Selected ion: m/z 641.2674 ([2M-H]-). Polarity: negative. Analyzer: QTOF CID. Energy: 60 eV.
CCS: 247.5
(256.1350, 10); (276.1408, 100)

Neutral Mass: 321.1376
Formula: C17H20FNO4
Precursor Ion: C34H39F2N2O8-
Smiles: CC1(C(=O)N2CCc3cc(F)c(C(=O)O)cc3C2)CCCOC1
